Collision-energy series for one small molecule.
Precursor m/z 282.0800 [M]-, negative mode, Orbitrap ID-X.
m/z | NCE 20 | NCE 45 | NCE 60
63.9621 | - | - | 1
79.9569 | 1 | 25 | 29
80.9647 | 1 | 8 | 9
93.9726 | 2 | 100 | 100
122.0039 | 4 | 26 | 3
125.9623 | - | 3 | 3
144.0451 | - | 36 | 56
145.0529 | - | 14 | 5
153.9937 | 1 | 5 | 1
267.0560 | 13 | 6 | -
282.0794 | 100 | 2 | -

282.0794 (C13H16NO4S-) rules the low-energy spectrum, and 93.9726 (CH2O3S-) rules the high-energy one.
{"fragments": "267.0560 C12H13NO4S-, 145.0529 C9H7NO-, 144.0451 C9H6NO-, 122.0039 C3H6O3S-, 93.9726 CH2O3S-, 79.9569 O3S-", "formula": "C13H16NO4S+", "smiles": "COc1ccc2c(ccc[n+]2CCCS(=O)(=O)O)c1"}
